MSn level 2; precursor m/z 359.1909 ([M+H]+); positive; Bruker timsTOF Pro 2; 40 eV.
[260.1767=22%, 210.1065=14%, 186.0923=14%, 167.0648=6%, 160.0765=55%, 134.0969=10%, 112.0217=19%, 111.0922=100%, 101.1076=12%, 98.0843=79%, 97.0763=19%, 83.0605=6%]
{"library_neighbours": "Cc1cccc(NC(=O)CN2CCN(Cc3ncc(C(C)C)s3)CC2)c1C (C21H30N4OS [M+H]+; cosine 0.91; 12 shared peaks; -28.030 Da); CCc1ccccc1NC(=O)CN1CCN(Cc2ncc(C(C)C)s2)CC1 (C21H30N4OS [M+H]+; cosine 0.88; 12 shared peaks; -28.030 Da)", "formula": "C19H26N4OS", "precursor_ion": "C19H27N4OS+", "smiles": "Cc1cnc(CN2CCN(CC(=O)Nc3cccc(C)c3C)CC2)s1"}
